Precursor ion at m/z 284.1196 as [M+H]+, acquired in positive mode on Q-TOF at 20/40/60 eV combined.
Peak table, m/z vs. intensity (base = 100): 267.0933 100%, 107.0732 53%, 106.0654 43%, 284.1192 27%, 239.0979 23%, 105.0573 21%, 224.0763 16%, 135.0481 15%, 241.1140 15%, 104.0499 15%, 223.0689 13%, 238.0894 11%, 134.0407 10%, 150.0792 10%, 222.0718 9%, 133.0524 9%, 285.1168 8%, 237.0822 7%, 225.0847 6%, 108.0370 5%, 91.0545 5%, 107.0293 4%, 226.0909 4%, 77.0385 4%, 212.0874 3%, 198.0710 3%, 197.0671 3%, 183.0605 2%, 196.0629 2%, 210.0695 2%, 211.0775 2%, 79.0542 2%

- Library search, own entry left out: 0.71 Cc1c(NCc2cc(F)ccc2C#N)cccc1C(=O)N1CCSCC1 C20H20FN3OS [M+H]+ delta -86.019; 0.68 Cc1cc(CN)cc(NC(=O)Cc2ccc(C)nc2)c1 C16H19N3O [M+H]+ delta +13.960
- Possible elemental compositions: C16H14FN3O (+0.8 ppm), C16H17N3S (-7.0 ppm), C10H19ClFN3O3 (+8.6 ppm); 22 CHNOPSFCl formulas within 10 ppm
- Provide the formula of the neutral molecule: C16H14FN3O
- MS2 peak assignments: 267.0933 C16H12FN2O+; 241.1140 C15H14FN2+; 239.0979 C15H12FN2+; 224.0763 C14H9FN2+; 135.0481 C8H6FN+; 107.0732 C7H9N+; 106.0654 C7H8N+; 105.0573 C7H7N+
- Neutral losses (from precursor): H3N (ammonia) to 267.0933; CHNO (isocyanic acid) to 241.1140; CH3NO (formamide (or NH3 + CO)) to 239.0979
- In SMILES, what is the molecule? Cc1c(NCc2cc(F)ccc2C#N)cccc1C(N)=O
